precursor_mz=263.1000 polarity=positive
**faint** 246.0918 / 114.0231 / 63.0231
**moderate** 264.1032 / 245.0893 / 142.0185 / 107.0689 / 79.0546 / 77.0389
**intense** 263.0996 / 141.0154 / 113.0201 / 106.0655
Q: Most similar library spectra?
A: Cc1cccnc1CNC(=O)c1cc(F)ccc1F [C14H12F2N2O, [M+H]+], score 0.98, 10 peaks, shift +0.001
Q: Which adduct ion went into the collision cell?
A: [M+H]+
Q: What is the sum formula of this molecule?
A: C14H12F2N2O
Q: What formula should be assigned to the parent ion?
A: C14H13F2N2O+
Q: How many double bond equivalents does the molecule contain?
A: 9
Q: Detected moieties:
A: amide; benzene ring; pyridine; aryl fluoride
Q: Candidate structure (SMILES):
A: Cc1cccnc1CNC(=O)c1ccc(F)cc1F
Q: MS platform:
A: Bruker timsTOF Pro 2
Q: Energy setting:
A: stepped 20/40/60 eV
Q: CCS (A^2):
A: 155.2
